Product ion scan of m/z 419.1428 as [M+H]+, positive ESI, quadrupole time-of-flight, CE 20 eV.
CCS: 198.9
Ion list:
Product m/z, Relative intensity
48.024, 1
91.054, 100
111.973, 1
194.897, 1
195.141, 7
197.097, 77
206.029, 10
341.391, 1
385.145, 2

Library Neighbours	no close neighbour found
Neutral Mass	418.1351
Formula	C24H22N2O3S
Fragments	206.029 C10H8NO2S+, 197.097 C14H13O+, 91.054 C7H7+
Diagnostic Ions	91.054 = benzyl/tropylium
Groups	amide, lactam, thioether, benzene ring
Smiles	O=C(CN1C(=O)CSc2ccccc21)NCc1ccc(OCc2ccccc2)cc1
